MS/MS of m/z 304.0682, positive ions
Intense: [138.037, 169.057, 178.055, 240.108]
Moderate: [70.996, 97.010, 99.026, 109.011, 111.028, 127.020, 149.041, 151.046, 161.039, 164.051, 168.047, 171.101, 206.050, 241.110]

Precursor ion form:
[M+H]+
Candidate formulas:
C11H17Cl2F2NO2 (+1.6 ppm), C12H17NO4S2 (+3.4 ppm), C14H16Cl2FNO (+5.4 ppm); 52 CHNOPSFCl formulas within 10 ppm
Empirical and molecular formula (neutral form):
C12H17NO4S2
What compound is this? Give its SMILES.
O=S(=O)(C1CCOC1)N1CCOC(c2cccs2)C1
Instrument:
Bruker timsTOF Pro 2
CE:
20/40/60 eV combined
CCS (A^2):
160.7
